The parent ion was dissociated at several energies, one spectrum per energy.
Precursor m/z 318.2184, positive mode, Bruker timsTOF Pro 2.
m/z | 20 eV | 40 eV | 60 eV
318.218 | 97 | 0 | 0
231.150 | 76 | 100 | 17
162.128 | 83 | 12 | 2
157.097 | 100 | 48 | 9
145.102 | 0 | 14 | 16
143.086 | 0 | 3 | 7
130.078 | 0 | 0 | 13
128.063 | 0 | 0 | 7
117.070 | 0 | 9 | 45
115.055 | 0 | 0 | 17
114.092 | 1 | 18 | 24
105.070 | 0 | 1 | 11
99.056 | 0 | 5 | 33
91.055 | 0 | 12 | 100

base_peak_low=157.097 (C7H13N2O2+); base_peak_high=91.055 (C7H7+)
Which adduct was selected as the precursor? [M+H]+
Exercise: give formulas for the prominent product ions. 231.150 C14H19N2O+, 162.128 C11H16N+, 157.097 C7H13N2O2+, 145.102 C11H13+, 130.078 C10H10+, 117.070 C9H9+, 115.055 C9H7+, 114.092 C6H12NO+
Neutral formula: C18H27N3O2
Structure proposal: O=C(NCCN1CCOCC1)N1CCC(Cc2ccccc2)C1
What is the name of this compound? 3-benzyl-N-[2-(morpholin-4-yl)ethyl]pyrrolidine-1-carboxamide
